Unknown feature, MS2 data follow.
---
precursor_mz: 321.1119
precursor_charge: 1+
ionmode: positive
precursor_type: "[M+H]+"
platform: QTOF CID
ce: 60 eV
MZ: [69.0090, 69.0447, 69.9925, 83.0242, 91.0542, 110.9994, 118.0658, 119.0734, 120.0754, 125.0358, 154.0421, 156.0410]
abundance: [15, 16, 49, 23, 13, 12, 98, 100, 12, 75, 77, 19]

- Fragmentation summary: 154.0421 C8H9ClN+, 119.0734 C8H9N+, 118.0658 C8H8N+, 83.0242 C3H3N2O+, 69.0447 C3H5N2+
- Mass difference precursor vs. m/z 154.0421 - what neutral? C7H9N3O2
- What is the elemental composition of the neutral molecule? C15H17ClN4O2
- Sum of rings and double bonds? 9
- Which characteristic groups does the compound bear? aniline nitrogen, urea, benzene ring, piperazine, aryl chloride
- Structure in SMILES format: Cc1cc(NC(=O)N2CCN(c3cccc(Cl)c3)CC2)no1
- What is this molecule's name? 4-(3-chlorophenyl)-N-(5-methyl-1,2-oxazol-3-yl)piperazine-1-carboxamide
